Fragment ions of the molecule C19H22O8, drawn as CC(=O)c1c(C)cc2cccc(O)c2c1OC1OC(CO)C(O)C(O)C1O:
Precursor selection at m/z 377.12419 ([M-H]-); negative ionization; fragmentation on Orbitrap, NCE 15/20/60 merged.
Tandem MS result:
377.12198 102 / 215.07049 999 / 173.06036 203 / 172.05265 124
